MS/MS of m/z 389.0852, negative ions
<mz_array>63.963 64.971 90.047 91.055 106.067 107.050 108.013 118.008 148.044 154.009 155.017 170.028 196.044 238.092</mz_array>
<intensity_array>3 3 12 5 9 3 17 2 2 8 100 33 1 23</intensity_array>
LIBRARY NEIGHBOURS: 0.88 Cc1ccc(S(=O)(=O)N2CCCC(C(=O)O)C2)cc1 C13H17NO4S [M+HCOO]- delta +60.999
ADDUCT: [M-H]-
FORMULA: C15H22N2O6S2
FRAGMENTS: 238.092 C12H16NO2S-, 170.028 C7H8NO2S-, 155.017 C7H7O2S-
RDBE: 6
SMILES: Cc1cc(S(=O)(=O)N2CCCC(S(=O)(=O)N(C)C)C2)ccc1C(=O)O
INSTRUMENT: Bruker timsTOF Pro 2
COLLISION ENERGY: 60 eV
CCS: 181.4
